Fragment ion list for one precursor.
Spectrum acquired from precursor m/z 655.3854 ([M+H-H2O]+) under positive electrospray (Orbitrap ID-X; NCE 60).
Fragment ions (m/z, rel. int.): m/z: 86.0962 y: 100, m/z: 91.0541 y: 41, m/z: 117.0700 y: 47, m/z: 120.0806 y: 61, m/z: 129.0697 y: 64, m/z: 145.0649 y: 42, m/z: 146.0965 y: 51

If [M+H-H2O]+ is correct, the neutral compound is 655.3854 + 17.0033 = 672.3887 Da.
5 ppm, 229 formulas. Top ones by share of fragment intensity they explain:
C39H52N4O6 0.0 ppm, 100%
C30H54FN8O6P -0.2 ppm, 100%
C31H53F5N4O6 +0.2 ppm, 100%
C29H50F2N10O6 +0.6 ppm, 100%
Tie-break: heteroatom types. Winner C39H52N4O6 (0.0 ppm, RDBE 16); runner-up C31H53F5N4O6 needs more element kinds.
My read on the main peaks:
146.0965 C10H12N+, loss of C29H39N3O5
145.0649 C10H9O+, loss of C29H42N4O4
129.0697 C10H9+, loss of C29H42N4O5
120.0806 C8H10N+, loss of C31H41N3O5; phenylalanine immonium
117.0700 C9H9+, loss of C30H42N4O5
91.0541 C7H7+, loss of C32H44N4O5; benzyl/tropylium
86.0962 C5H12N+, loss of C34H39N3O5; leucine/isoleucine immonium
Result: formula C39H52N4O6, SMILES CC(C)CC(NC(=O)C(Cc1ccccc1)CC(O)C(Cc1ccccc1)NC(=O)OC(C)(C)C)C(=O)NC(Cc1ccccc1)C(N)=O
Is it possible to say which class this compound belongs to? Peptidomimetics / Hybrid peptides
